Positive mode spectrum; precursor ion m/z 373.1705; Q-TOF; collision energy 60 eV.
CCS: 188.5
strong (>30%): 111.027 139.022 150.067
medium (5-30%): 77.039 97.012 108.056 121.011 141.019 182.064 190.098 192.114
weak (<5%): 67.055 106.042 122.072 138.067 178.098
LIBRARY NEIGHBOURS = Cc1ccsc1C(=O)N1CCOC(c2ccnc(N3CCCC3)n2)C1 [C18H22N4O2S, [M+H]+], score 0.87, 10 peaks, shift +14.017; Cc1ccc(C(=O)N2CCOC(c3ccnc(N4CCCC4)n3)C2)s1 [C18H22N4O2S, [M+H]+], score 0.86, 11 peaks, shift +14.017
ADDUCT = [M+H]+
CANDIDATE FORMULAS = C15H32O6S2 (-2.2 ppm), C16H23ClF2N6 (-2.3 ppm), C19H24N4O2S (+3.3 ppm), C21H22F2N2O2 (-4.6 ppm), C8H21F5N8O3 (-6.6 ppm); 83 CHNOPSFCl formulas within 10 ppm
FORMULA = C19H24N4O2S
FRAGMENTS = 192.114 C10H14N3O+, 190.098 C10H12N3O+, 182.064 C9H12NOS+, 150.067 C7H8N3O+, 139.022 C7H7OS+, 111.027 C6H7S+, 108.056 C5H6N3+, 97.012 C5H5S+
SMILES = C(=O)(c1sccc1CC)N1CCOC(c2ccnc(N3CCCC3)n2)C1
